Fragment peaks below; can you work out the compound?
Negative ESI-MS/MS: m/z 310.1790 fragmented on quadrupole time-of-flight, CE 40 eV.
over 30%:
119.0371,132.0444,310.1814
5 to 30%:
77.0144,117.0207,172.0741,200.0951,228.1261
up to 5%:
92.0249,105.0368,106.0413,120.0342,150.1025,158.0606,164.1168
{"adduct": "[M-H]-", "formula": "C16H21N7", "smiles": "c1(NCC2CCCN(C)C2c2cncn2C)cnc(C#N)cn1"}
